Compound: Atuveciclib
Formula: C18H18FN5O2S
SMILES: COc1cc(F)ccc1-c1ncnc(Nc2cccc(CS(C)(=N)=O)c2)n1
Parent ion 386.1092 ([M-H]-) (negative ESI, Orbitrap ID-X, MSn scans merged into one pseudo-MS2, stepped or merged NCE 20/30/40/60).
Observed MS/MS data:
INTERMEDIATE (5-30%): 116.014; 130.054; 136.020; 169.052 [C9H5N4-]. DOMINANT (above 30% of base peak): 131.061; 308.107 [C17H13FN4O-]; 386.107 [C18H17FN5O2S-].
